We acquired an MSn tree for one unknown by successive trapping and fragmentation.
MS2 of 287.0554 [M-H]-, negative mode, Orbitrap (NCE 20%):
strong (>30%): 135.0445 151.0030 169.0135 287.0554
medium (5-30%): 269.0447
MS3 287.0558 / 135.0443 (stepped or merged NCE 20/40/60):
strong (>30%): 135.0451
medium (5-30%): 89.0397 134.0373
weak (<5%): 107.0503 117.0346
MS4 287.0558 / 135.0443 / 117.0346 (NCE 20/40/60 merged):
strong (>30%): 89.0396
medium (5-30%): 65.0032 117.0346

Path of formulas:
C15H11O6-, minus C7H4O4 gives C8H7O2-, minus H2O gives C8H5O-
{"formula": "C15H12O6", "np_class": "Shikimates and Phenylpropanoids > Flavonoids", "smiles": "Oc1cc(C2CC(=O)c3ccc(O)c(O)c3O2)ccc1O", "name": "Isookanin"}
